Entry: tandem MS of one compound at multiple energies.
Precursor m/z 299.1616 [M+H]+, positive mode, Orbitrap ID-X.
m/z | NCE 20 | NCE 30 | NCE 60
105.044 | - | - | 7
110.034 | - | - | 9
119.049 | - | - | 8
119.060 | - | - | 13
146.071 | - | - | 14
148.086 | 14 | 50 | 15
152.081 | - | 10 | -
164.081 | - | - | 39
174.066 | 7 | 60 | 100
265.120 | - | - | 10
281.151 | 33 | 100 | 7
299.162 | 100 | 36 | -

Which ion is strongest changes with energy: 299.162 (C15H19N6O+) at the low end, 174.066 (C9H8N3O+) at the high end.
fragments: 281.151 C15H17N6+; 265.120 C14H13N6+; 174.066 C9H8N3O+; 152.081 C7H10N3O+; 148.086 C8H10N3+; 146.071 C8H8N3+
formula: C15H18N6O
smiles: c1(C)nn(C)c2ncc(C(=O)Nc3cc(C(C)C)[nH]n3)cc12
